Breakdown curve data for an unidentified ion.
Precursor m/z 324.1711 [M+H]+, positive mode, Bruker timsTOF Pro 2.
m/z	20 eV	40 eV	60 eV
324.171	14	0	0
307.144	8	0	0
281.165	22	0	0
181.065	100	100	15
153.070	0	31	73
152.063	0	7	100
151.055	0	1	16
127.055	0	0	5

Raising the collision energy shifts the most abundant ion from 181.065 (C13H9O+) to 152.063 (C12H8+).
Fragments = 281.165 C18H21N2O+, 181.065 C13H9O+, 153.070 C12H9+, 152.063 C12H8+, 151.055 C12H7+
Formula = C19H21N3O2
Smiles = NC(=O)N1CCCN(C(=O)c2ccc(-c3ccccc3)cc2)CC1
